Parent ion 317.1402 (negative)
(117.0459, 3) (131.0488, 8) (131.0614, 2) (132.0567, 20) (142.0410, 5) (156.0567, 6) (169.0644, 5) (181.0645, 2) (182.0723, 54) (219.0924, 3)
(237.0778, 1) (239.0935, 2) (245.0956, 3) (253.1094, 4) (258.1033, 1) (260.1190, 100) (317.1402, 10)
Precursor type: [M-H]-
Suggest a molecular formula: C19H18N4O
Please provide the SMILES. CNC(=O)C1=C(C)Nc2nc3ccccc3n2C1c1ccccc1
Compound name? N,2-dimethyl-4-phenyl-1,4-dihydropyrimido[1,2-a]benzimidazole-3-carboxamide
Instrument: Orbitrap ID-X, MSn scans merged into one pseudo-MS2
CE: merged NCE 20/30/40/60
